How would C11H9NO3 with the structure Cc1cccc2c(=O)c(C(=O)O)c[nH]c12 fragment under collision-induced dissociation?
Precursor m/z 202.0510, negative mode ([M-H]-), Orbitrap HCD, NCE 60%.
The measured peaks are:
158.061 (100) (C10H8NO-)
157.053 (90) (C10H7NO-)
143.037 (8) (C9H5NO-)
189.043 (3) (C10H7NO3-)
